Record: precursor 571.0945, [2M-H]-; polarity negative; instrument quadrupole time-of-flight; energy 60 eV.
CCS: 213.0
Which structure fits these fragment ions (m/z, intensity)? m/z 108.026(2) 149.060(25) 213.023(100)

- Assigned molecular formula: C12H14O6S
- Candidate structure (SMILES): O=C(O)CCS(=O)(=O)c1ccc2c(c1)OCCCO2
